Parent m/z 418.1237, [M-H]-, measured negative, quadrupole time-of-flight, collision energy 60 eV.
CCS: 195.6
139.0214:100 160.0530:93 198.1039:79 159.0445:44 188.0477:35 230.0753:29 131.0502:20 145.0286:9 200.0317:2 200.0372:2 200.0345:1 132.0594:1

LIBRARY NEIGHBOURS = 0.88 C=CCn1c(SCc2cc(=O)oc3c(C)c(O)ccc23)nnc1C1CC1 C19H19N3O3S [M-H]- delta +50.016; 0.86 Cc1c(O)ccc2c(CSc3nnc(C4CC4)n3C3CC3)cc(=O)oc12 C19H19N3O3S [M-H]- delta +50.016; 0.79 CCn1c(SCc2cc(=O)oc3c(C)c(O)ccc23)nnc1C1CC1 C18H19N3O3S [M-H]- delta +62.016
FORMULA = C23H21N3O3S
PRECURSOR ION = C23H20N3O3S-
SMILES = c1(CSc2nnc(C3CC3)n2Cc2ccccc2)cc(=O)oc2c(C)c(O)ccc12
NAME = 4-{[(4-benzyl-5-cyclopropyl-4H-1,2,4-triazol-3-yl)sulfanyl]methyl}-7-hydroxy-8-methyl-2H-chromen-2-one
